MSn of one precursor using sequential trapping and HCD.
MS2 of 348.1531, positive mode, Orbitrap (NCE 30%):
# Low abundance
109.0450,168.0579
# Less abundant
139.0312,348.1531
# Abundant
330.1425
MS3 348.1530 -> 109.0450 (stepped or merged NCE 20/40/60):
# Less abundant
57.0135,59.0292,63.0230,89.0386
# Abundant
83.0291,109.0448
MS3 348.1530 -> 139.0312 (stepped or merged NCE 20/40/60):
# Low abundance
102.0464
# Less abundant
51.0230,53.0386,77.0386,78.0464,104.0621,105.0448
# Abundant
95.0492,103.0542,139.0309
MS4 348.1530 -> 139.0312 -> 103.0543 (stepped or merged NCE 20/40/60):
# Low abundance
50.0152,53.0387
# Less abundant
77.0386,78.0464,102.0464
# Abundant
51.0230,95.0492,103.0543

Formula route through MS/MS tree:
C20H24ClFNO+ -(C13H18ClNO)-> C7H6F+
C20H24ClFNO+ -(C12H16FNO)-> C8H8Cl+ -(ClH)-> C8H7+
1. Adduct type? [M+H]+
2. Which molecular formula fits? C20H23ClFNO
3. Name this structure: Eliprodil
4. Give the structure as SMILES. OC(CN1CCC(Cc2ccc(F)cc2)CC1)c1ccc(Cl)cc1
